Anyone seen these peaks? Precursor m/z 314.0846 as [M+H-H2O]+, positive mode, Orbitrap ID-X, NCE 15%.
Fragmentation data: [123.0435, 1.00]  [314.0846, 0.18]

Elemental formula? C17H17NO4S. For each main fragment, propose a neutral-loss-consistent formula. 123.0435 C7H7O2+. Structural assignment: Cc1cc(C(=O)NCC(O)(c2ccoc2)c2cccs2)c(C)o1.
